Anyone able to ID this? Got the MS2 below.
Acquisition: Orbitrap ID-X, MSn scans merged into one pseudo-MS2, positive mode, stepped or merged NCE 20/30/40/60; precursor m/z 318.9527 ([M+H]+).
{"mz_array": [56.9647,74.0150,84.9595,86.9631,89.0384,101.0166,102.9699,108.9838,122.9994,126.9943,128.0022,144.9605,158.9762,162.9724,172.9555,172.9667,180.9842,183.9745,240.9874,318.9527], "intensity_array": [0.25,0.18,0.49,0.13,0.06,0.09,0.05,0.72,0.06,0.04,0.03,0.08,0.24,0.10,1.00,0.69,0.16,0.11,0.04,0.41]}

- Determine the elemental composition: C11H8Cl2N2OS2
- Write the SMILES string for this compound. Cc1nnc(SCC(=O)c2ccc(Cl)c(Cl)c2)s1
